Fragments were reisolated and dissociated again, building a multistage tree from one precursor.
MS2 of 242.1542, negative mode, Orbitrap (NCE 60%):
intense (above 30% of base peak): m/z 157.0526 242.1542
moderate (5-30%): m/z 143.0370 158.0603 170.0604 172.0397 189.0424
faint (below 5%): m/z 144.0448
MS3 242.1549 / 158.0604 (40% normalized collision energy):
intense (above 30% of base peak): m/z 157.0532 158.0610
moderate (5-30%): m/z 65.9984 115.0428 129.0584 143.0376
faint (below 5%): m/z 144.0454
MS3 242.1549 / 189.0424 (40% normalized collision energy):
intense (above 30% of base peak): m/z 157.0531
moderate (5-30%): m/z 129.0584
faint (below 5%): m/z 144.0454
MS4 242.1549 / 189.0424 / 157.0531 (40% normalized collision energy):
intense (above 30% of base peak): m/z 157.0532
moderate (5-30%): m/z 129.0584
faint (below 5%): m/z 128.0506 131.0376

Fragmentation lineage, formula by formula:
C16H20NO-, minus C6H12 gives C10H8NO-
Adduct	[M-H]-
Formula	C16H21NO
Smiles	CCCCCCCc1cc(=O)c2ccccc2[nH]1
Name	2-heptylquinolin-4(1H)-one
